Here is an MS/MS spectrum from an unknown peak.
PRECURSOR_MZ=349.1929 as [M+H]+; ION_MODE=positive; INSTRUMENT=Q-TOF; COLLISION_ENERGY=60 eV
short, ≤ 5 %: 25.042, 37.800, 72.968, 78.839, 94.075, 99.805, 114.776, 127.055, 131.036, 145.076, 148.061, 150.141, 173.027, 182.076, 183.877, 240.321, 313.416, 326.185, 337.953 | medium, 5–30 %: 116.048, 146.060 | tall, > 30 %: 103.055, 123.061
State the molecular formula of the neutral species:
C19H25FN2O3
Suggested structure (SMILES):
O=C1C(O)CCCCN1CC(=O)N(CCc1cccc(F)c1)C1CC1
